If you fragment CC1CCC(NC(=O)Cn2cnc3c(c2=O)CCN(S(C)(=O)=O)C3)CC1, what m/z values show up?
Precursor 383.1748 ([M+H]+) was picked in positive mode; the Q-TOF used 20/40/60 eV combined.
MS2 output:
Major (30-100%): m/z 162.067, 190.062, 270.054
Moderate (5-30%): m/z 107.061, 134.072, 242.060, 272.052, 383.175
Collision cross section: 201.0
